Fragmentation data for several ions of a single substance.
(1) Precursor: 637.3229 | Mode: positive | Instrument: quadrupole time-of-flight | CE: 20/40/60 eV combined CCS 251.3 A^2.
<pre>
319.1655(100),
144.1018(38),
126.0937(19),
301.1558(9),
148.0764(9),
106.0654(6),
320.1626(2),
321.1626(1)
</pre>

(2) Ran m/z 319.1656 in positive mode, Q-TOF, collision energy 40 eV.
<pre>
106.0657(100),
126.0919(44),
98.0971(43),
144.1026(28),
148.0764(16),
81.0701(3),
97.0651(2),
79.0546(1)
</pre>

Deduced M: 318.1578 from 637.3229 as [2M+H]+, 318.1583 from 319.1656 as [M+H]+.
So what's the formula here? C17H22N2O4. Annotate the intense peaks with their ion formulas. from the [M+H]+ precursor, 148.0764 C9H10NO+; 144.1026 C7H14NO2+; 126.0919 C7H12NO+; 106.0657 C7H8N+; 98.0971 C6H12N+. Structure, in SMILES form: CC(=O)Nc1ccc(CC(=O)N2CC(C(=O)O)CCC2C)cc1.
